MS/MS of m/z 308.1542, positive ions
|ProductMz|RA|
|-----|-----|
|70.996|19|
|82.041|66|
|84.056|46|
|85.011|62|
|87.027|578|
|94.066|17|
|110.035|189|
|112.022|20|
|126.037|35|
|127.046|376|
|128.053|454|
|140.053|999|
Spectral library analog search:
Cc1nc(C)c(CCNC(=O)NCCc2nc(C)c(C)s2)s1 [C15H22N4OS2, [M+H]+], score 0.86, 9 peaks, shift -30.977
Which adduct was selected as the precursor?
[M+H]+
MolecularFormula:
C14H21N5OS
Structure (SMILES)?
Cc1nc(CCNC(=O)Nc2cnn(C(C)C)c2)sc1C
Which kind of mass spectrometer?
Bruker timsTOF Pro 2
Which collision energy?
60 eV
CCS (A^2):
179.1
